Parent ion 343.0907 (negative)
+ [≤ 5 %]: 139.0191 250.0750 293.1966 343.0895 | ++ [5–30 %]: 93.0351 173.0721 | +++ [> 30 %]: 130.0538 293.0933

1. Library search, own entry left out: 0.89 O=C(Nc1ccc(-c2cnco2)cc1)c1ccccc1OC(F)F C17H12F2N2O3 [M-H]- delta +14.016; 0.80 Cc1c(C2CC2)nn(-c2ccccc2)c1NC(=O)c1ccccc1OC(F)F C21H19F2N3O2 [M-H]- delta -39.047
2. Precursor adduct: [M-H]-
3. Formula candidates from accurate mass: C13H12N8O4 (-0.5 ppm), C18H14F2N2O3 (+2.1 ppm), C8H15F3N8O2S (-3.2 ppm), C12H16N4O8 (+3.4 ppm), C18H17FN2O2S (-4.4 ppm); 94 CHNOPSFCl formulas within 10 ppm
4. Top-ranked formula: C18H14F2N2O3
5. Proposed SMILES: Cc1ncc(-c2ccc(NC(=O)c3ccccc3OC(F)F)cc2)o1
6. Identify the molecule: 2-(difluoromethoxy)-N-[4-(2-methyl-1,3-oxazol-5-yl)phenyl]benzamide
7. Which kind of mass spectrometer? Bruker timsTOF Pro 2
8. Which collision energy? 20/40/60 eV combined
9. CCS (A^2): 182.4
